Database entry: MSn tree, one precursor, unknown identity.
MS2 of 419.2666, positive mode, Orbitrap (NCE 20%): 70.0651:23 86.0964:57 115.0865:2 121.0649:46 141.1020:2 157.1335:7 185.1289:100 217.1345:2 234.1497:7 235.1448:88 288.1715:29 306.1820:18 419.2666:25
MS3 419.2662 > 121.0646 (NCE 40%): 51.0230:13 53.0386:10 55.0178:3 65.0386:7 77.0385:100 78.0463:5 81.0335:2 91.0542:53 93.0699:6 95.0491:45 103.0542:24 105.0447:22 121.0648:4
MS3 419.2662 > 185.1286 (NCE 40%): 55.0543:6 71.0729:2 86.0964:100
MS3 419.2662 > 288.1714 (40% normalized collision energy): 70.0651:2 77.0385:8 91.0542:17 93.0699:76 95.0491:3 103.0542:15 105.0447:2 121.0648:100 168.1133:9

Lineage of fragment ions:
C22H35N4O4+ -(C14H26N4O3)-> C8H9O+
C22H35N4O4+ -(C13H18N2O2)-> C9H17N2O2+
C22H35N4O4+ -(C6H13NO2)-> C16H22N3O2+
{"adduct": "[M+H]+", "formula": "C22H34N4O4", "smiles": "CC=CC=CC=CC(=O)N(C)C(C(=O)NC(C)C(=O)N1CCCC1C(N)=O)C(C)C"}
